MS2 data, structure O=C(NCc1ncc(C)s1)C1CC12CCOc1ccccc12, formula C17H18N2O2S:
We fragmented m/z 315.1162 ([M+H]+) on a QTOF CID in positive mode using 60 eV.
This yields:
85.0114 (7.0) 91.0550 (30.9) 103.0548 (5.5) 107.0496 (3.5) 112.0222 (33.8) 115.0548 (100.0) 117.0689 (5.4) 127.0544 (4.5) 128.0622 (5.8) 129.0704 (7.0) 131.0497 (19.4) 131.0861 (8.7) 139.0545 (4.2) 141.0703 (44.6) 143.0496 (4.3) 144.0573 (49.8) 151.0546 (7.6) 159.0806 (4.6) 168.0575 (11.4) 169.0654 (12.6)
